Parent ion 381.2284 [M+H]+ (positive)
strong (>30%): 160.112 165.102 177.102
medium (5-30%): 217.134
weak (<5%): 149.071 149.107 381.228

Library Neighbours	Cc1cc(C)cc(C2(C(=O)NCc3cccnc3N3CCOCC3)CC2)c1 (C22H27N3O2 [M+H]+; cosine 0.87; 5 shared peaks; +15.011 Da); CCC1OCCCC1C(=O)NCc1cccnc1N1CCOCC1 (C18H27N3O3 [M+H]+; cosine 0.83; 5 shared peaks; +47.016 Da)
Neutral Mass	380.2212
Formula	C22H28N4O2
Rdbe	11
Smiles	CN(C)c1ccc(C2(C(=O)NCc3cccnc3N3CCOCC3)CC2)cc1
Instrument	Orbitrap ID-X
Collision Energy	NCE 30%
